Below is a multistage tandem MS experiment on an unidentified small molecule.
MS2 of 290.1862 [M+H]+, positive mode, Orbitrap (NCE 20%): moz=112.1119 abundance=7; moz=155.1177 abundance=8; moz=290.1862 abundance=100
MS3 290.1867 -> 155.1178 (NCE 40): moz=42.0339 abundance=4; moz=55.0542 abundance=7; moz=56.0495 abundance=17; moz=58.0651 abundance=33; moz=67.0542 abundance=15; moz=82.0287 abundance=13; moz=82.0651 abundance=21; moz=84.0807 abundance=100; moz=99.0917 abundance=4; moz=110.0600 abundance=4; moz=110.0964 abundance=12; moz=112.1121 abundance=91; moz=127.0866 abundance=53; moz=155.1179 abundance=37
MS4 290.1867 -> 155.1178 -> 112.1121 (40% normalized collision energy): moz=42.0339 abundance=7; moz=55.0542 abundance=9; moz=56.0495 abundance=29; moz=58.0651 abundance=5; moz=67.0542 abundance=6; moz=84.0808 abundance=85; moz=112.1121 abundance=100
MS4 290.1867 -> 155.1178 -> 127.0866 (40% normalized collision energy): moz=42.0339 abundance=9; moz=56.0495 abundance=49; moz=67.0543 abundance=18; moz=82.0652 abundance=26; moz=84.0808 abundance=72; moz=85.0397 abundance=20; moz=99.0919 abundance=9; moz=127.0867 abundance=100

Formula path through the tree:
C16H24N3O2+ -(C8H9NO)-> C8H15N2O+ -(CHNO)-> C7H14N+
C16H24N3O2+ -(C8H9NO)-> C8H15N2O+ -(C2H4)-> C6H11N2O+
State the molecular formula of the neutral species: C16H23N3O2. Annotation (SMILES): C(NC(=O)C(=O)NCC1CCCN1CC)c1ccccc1.
